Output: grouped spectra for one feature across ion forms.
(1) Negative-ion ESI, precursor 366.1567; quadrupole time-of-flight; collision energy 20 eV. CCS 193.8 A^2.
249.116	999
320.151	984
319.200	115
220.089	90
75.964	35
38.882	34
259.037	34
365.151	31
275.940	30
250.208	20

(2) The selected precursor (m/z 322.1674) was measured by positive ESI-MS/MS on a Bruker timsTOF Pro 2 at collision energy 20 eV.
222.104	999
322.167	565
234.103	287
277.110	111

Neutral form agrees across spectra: 321.1585 from 366.1567 as [M+HCOO]-, 321.1601 from 322.1674 as [M+H]+.
Which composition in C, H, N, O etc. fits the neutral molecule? C18H19N5O
Peak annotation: from the [M+H]+ precursor, 277.110 C16H13N4O+; 234.103 C15H12N3+; 222.104 C14H12N3+
Compound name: 3-ethyl-1-{[1-phenyl-3-(pyridin-4-yl)-1H-pyrazol-4-yl]methyl}urea
Candidate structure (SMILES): c1cnccc1-c1nn(-c2ccccc2)cc1CNC(=O)NCC
